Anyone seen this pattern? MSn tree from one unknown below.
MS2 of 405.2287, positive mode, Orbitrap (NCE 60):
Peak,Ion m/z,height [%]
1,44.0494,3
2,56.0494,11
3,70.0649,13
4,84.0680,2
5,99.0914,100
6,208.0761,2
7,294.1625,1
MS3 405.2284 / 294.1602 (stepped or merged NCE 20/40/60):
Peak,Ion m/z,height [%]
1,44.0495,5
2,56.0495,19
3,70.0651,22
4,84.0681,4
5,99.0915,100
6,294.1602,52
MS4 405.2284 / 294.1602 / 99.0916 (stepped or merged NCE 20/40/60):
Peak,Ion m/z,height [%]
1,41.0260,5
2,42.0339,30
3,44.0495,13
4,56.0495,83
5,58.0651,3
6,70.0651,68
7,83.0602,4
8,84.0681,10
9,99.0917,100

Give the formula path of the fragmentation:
C24H29N4O2+, minus C6H9NO gives C18H20N3O+, minus C13H9NO gives C5H11N2+
Question: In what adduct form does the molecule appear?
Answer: [M+H]+
Question: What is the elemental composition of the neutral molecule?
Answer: C24H28N4O2
Question: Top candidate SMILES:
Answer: O=C(NC1CCCC1)N1CCN(Cc2nc3cc(-c4ccccc4)ccc3o2)CC1
Question: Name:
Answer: N-cyclopentyl-4-[(5-phenyl-1,3-benzoxazol-2-yl)methyl]piperazine-1-carboxamide
